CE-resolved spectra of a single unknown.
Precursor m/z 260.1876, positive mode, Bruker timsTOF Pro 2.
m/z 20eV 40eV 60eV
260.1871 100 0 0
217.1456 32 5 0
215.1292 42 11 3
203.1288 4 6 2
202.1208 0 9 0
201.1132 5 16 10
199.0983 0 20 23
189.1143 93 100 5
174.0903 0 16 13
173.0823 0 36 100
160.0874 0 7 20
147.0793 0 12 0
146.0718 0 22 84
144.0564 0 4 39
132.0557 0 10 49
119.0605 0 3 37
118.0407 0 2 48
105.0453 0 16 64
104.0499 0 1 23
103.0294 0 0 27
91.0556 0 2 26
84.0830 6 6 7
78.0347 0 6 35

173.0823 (C9H9N4+) becomes the base peak at high energy, while 260.1871 (C14H22N5+) holds that role at low energy.
- Which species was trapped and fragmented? [M+H]+
- Fragmentation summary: 217.1456 C12H17N4+; 215.1292 C12H15N4+; 201.1132 C11H13N4+; 199.0983 C11H11N4+; 189.1143 C10H13N4+; 174.0903 C9H10N4+; 173.0823 C9H9N4+; 160.0874 C9H10N3+
- Neutral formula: C14H21N5
- 2D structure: CCc1nnc(N2CC(N(C)C)C2)c(C#N)c1CC
